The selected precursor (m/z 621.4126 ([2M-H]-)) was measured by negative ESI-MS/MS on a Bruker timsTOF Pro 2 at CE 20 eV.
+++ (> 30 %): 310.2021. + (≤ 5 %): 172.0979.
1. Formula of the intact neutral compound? C17H29NO4
2. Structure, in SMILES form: C(=O)(CC1CCCC(C)C1)N(CCC(=O)O)C1CCOCC1
3. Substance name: 3-[2-(3-methylcyclohexyl)-N-(oxan-4-yl)acetamido]propanoic acid
